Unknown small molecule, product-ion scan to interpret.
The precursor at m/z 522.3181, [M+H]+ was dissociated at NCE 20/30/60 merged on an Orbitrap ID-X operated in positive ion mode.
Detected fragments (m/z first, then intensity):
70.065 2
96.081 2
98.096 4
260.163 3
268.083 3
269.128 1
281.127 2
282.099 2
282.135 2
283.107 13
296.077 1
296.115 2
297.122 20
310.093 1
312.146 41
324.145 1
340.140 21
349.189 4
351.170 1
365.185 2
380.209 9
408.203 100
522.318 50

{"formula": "C28H39N7O3", "smiles": "CCC1C(=O)N(C)c2cnc(Nc3ccc(C(=O)NC4CCN(C)CC4)cc3OC)nc2N1C1CCCC1"}
